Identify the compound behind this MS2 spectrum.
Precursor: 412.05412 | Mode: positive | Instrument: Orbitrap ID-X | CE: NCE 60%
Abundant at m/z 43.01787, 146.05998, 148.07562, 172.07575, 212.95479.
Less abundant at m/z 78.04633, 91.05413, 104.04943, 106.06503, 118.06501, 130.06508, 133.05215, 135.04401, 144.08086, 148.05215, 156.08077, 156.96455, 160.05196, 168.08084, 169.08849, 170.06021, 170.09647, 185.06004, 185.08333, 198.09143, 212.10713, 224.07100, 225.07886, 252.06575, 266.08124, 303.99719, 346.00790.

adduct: [M+H]+
precursor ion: C21H19BrNO3+
fragments: 212.95479 C8H6BrO2+; 172.07575 C11H10NO+; 148.07562 C9H10NO+; 146.05998 C9H8NO+; 43.01787 C2H3O+
formula: C21H18BrNO3
smiles: CC(=O)c1ccc2c(c1)C1C=CCC1C(c1cc3c(cc1Br)OCO3)N2
name: GPR30 Agonist, G-1
